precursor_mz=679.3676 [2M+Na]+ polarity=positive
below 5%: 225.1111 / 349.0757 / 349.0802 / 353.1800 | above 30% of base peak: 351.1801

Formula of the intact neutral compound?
C18H24N4O2
Resolved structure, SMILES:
CC(O)(CC(=O)N1CCCN(c2ncccc2C#N)CC1)C1CC1
Proposed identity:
2-[4-(3-cyclopropyl-3-hydroxybutanoyl)-1,4-diazepan-1-yl]pyridine-3-carbonitrile
MS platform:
Bruker timsTOF Pro 2
Energy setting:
40 eV
Collision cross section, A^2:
249.0
